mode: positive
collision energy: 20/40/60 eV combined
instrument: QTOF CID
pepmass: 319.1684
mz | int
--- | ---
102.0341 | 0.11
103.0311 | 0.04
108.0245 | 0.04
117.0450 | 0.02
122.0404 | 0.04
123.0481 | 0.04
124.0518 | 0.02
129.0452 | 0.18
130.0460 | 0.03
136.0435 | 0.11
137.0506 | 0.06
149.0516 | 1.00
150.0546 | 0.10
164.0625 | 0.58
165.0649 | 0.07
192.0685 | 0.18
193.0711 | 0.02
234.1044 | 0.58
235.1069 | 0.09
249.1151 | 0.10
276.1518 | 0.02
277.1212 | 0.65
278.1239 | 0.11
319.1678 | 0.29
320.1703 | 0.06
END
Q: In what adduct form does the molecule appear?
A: [M+H]+
Q: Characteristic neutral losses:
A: C3H6 (propene) to 277.1212
Q: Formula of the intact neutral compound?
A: C15H19FN6O
Q: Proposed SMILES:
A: CC(C)n1nnnc1-c1ccc(NCC(=O)NC2CC2)cc1F
